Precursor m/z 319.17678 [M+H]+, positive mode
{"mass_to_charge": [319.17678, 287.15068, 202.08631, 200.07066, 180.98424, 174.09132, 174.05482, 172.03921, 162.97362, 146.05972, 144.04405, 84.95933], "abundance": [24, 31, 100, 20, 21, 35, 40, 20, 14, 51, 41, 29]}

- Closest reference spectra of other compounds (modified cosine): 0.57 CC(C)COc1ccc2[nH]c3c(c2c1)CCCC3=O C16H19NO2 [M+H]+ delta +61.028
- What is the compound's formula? C16H22N4O3
- Key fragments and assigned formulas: 287.15068 C15H19N4O2+
- Which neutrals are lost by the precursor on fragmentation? CH4O (methanol) to 287.15068
- Structure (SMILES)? CCCNC(=O)c1nnn(-c2ccc(OCC)cc2)c1COC
- Instrument: Orbitrap ID-X
- Energy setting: stepped or merged NCE 20/30/60
